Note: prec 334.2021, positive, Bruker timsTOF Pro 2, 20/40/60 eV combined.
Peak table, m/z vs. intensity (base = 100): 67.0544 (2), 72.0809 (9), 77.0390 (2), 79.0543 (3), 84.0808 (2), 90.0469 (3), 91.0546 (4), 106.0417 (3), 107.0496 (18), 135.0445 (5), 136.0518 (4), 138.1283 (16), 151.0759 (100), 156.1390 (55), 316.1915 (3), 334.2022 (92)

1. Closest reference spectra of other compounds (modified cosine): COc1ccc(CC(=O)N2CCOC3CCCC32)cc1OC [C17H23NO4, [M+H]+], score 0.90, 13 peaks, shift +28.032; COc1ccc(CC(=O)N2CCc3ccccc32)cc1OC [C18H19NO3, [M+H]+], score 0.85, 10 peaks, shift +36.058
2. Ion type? [M+H]+
3. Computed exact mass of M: 333.1940
4. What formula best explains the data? C19H27NO4
5. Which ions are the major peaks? 156.1390 C9H18NO+; 151.0759 C9H11O2+; 107.0496 C7H7O+
6. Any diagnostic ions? 107.0496 = hydroxybenzyl, 91.0546 = benzyl/tropylium
7. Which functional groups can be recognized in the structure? amide, methoxy, benzene ring, morpholine
8. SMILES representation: COc1ccc(CC(=O)N2CC(C)(C)OC3CCCC32)cc1OC
